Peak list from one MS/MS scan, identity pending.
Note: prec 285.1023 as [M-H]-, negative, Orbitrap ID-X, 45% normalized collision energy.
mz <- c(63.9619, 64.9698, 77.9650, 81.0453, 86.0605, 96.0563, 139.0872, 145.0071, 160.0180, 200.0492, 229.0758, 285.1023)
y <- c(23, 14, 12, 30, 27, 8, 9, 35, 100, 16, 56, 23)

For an [M-H]- ion, the uncharged species has mass 285.1023 + 1.0073 = 286.1096 Da.
17 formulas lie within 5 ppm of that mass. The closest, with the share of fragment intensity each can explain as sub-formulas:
C9H20FN2O5P +0.7 ppm, 83%
C11H18N4O3S -1.3 ppm, 100%
C9H12F2N8O -2.2 ppm, 74%
C11H15F5N2O -3.1 ppm, 83%
The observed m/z 63.9619 matches O2S-, which is contained in C11H18N4O3S and absent from C11H15F5N2O.
Fragment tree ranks C11H18N4O3S first (-1.3 ppm, RDBE 5).
Annotated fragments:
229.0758 C8H13N4O2S-, loss of C3H4O
160.0180 C4H6N3O2S-, loss of C7H11NO
145.0071 C4H5N2O2S-, loss of C7H12N2O
86.0605 C4H8NO-, loss of C7H9N3O2S
81.0453 C4H5N2-, loss of C7H12N2O3S
Putative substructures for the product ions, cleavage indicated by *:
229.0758 *N1CCC(NS(=O)(=O)c2ccnn2C)C1
160.0180 *NS(=O)(=O)c1ccnn1C
145.0071 *S(=O)(=O)c1ccnn1C
81.0453 *c1ccnn1C
Formula C11H18N4O3S - structure CCC(=O)N1CCC(NS(=O)(=O)c2ccnn2C)C1.
